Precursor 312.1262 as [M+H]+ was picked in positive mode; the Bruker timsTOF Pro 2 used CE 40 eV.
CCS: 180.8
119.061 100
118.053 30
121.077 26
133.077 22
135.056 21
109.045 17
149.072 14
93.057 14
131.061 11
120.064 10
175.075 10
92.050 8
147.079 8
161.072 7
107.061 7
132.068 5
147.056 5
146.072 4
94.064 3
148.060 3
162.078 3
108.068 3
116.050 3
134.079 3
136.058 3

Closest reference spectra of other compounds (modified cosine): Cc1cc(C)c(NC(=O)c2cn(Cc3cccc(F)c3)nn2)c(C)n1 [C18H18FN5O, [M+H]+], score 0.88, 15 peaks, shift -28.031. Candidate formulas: C16H14FN5O (+2.2 ppm), C15H19ClFN3O (-3.7 ppm), C16H22FNS2 (+3.7 ppm), C13H20F3NO2S (+7.2 ppm), C10H19ClFN5O3 (+9.3 ppm); 36 CHNOPSFCl formulas within 10 ppm. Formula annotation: C16H14FN5O. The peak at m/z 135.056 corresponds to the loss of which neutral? C9H8FN3. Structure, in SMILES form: c1(C)ncccc1NC(=O)c1cn(Cc2cccc(F)c2)nn1.
